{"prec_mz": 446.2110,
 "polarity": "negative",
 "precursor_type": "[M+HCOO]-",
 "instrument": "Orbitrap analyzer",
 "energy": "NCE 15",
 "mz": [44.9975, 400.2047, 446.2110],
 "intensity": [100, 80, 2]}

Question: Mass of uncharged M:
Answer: 401.2137
Question: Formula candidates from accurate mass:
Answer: C21H33ClFNO3 (-1.3 ppm), C15H34ClFN5O2P (+1.3 ppm), C13H31N5O9 (+1.5 ppm), C22H31N3O2S (-2.2 ppm), C19H32ClF4NO (+4.8 ppm); 39 CHNOPSFCl formulas within 5 ppm
Question: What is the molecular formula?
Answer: C22H31N3O2S
Question: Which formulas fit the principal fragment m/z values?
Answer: 400.2047 C22H30N3O2S-
Question: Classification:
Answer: Piperidines / N-acylpiperidines
Question: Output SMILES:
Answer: C(C)(C)C(NC(=O)CC1CCN(C(=O)c2[nH]c(C)cc2C)CC1)c1cccs1
Question: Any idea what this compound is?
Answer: 2-[1-(3,5-DIMETHYL-1H-PYRROLE-2-CARBONYL)PIPERIDIN-4-YL]-N-[2-METHYL-1-(THIOPHEN-2-YL)PROPYL]ACETAMIDE
